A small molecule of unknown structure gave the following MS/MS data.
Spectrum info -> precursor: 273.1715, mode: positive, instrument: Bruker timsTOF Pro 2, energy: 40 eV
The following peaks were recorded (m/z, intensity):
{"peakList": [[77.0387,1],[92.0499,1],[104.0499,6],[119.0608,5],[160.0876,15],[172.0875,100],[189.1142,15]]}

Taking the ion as [M+H]+, the neutral mass is 273.1715 - 1.0073 = 272.1642 Da.
formula_candidates=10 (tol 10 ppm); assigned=C15H20N4O; error=+1.9 ppm; rdbe=8
Assign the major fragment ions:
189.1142 C10H13N4+, loss of C5H8O
172.0875 C10H10N3+, loss of C5H11NO
160.0876 C9H10N3+, loss of C6H11NO
Interpreted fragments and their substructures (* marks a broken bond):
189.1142 *NCCc1nc(-c2ccccc2)n[nH]1
172.0875 *CCc1nc(-c2ccccc2)n[nH]1
160.0876 *Cc1nc(-c2ccccc2)n[nH]1
Compound: CC(C)CC(=O)NCCc1nc(-c2ccccc2)n[nH]1; Formula: C15H20N4O
